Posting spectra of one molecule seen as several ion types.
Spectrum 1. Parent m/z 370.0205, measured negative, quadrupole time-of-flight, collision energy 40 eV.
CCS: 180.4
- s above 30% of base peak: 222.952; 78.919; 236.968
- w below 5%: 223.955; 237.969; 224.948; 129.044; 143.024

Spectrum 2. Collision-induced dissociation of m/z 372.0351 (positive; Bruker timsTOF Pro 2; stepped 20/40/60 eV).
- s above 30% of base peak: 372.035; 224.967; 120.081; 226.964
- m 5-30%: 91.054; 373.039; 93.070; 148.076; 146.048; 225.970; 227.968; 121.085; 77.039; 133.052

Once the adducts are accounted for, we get 371.0278 from 370.0205 as [M-H]-, 371.0278 from 372.0351 as [M+H]+.
FORMULA	C17H14BrN3O2
FRAGMENTS	from the [M-H]- precursor, 236.968 C9H6BrN2O-; 222.952 C8H4BrN2O-; 78.919 Br-
SMILES	Cc1ccccc1NC(=O)Cn1cnc2ccc(Br)cc2c1=O
